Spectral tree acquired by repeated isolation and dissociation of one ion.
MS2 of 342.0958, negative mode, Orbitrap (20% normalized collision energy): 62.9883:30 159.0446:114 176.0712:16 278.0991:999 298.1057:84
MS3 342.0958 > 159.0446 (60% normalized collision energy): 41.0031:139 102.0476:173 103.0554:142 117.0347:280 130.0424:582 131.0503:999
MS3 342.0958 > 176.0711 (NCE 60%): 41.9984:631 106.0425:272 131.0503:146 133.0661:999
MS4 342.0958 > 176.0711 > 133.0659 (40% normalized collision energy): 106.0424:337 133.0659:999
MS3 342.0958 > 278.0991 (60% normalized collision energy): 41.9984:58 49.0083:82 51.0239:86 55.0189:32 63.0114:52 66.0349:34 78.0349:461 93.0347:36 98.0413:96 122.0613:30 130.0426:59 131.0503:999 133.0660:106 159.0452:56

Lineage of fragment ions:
C16H15F3NO4- -(C6H8F3NO2)-> C10H7O2-
C16H15F3NO4- -(C6H5F3O2)-> C10H10NO2- -(CHNO)-> C9H9O-
C16H15F3NO4- -(CHFO2)-> C15H14F2NO2-
{"adduct": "[M-H]-", "formula": "C16H16F3NO4", "smiles": "c1cccc2c1OCC(C(=O)N1CCC(C(=O)O)(C(F)(F)F)C1)C2"}
